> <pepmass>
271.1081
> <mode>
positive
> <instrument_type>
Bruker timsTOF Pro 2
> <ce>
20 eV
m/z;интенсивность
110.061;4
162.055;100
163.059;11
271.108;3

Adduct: [M+H]+
Formula: C15H14N2O3
Smiles: c1ccoc1-c1nc(Cn2ccc(C)cc2=O)c(C)o1
